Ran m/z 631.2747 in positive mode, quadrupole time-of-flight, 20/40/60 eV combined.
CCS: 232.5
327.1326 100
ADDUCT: [2M+Na]+
FORMULA: C16H20N2O4
